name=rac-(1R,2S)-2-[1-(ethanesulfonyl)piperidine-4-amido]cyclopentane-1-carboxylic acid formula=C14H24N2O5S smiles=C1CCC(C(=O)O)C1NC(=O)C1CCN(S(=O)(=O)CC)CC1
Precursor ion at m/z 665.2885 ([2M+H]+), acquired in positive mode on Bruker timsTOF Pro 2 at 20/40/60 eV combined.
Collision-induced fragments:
# MID, 5-30%
95.0498	112.0762	176.0716	203.0838	203.0908	204.0660
# HIGH, 30-100%
315.1363	333.1469
CCS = 250.7
